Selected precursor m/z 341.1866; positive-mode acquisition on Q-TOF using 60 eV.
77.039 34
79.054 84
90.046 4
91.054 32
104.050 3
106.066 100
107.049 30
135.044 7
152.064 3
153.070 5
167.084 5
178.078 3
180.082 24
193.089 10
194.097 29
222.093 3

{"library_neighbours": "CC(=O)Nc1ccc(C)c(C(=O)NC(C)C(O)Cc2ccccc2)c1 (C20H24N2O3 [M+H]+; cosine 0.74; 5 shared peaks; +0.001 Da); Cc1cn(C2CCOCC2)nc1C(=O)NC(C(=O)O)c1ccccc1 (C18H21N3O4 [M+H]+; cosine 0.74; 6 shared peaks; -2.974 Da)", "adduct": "[M+H]+", "formula": "C20H24N2O3", "fragments": "194.097 C14H12N+; 193.089 C14H11N+; 180.082 C13H10N+; 107.049 C7H7O+; 106.066 C7H8N+; 91.054 C7H7+; 79.054 C6H7+; 77.039 C6H5+", "diagnostic_ions": "91.054 = benzyl/tropylium, 77.039 = phenyl", "groups": "ester, amide, aniline nitrogen, benzene ring", "smiles": "CCOC(=O)C(Nc1ccc(CC(=O)N(C)C)cc1)c1ccccc1"}
